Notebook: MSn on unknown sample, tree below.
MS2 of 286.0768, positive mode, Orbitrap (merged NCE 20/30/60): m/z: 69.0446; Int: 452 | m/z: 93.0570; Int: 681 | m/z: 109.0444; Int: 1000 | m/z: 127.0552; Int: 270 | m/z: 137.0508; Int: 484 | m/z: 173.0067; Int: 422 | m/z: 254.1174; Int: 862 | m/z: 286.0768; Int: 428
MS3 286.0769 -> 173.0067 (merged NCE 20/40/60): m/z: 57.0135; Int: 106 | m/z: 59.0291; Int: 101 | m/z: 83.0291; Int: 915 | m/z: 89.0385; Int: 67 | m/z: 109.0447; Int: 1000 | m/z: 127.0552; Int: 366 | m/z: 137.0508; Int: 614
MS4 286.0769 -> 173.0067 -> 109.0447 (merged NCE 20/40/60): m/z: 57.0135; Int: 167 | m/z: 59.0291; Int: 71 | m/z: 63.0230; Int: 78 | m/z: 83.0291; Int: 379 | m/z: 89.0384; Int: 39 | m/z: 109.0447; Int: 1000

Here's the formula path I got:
C10H13FN5O2S+ -(C3H7N5)-> C7H6FO2S+ -(O2S)-> C7H6F+
{"adduct": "[M+H]+", "formula": "C10H12FN5O2S", "smiles": "Cc1ccc(S(=O)(=O)NCc2nnn(C)n2)cc1F"}
